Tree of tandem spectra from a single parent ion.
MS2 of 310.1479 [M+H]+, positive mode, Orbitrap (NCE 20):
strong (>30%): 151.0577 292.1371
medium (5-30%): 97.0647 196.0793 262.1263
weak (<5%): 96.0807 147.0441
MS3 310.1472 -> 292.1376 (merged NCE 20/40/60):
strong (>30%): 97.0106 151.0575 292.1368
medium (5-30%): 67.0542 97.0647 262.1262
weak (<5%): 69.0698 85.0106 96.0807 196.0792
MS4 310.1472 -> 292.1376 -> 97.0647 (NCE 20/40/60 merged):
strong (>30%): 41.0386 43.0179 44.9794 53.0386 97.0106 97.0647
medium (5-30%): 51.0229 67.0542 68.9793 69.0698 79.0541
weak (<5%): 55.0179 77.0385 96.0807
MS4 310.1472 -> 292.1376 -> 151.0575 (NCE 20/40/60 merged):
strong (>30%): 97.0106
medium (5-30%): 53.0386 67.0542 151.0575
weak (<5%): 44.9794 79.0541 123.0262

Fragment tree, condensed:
C16H24NO3S+ -(H2O)-> C16H22NO2S+ -(C10H13NOS)-> C6H9O+
C16H24NO3S+ -(H2O)-> C16H22NO2S+ -(C7H11NO2)-> C9H11S+
FORMULA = C16H23NO3S
SMILES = c1(C2(C(=O)NCC3(O)CCOCC3)CCCC2)cccs1
